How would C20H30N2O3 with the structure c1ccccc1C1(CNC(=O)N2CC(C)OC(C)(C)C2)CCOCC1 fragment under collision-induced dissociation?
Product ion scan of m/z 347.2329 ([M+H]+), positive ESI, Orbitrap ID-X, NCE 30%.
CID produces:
MAJOR, above 30% of base peak | 130.1224 [C7H16NO+]
MODERATE, 5-30% | 73.0645 [C4H9O+] 112.1118 [C7H14N+] 129.0695 [C10H9+] 156.1016 [C8H14NO2+] 347.2331 [C20H31N2O3+]
MINOR, below 5% | 157.1005 [C12H13+] 165.0659
